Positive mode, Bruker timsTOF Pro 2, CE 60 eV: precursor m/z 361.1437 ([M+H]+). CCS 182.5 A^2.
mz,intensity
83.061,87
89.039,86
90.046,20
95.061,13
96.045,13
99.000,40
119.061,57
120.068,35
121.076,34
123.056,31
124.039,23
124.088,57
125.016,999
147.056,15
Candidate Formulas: C10H19F3N6O5 (-1.3 ppm), C18H21ClN4O2 (+3.1 ppm), C17H22F2O6 (-5.6 ppm); 91 CHNOPSFCl formulas within 10 ppm
Formula: C18H21ClN4O2
Fragments: 125.016 C7H6Cl+, 124.088 C6H10N3+, 119.061 C7H7N2+, 89.039 C7H5+, 83.061 C4H7N2+
Diagnostic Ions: 125.016 = chlorobenzyl
Smiles: CN(Cc1ccc(Cl)cc1)C(=O)C1CC(=O)N(C)C1c1nccn1C
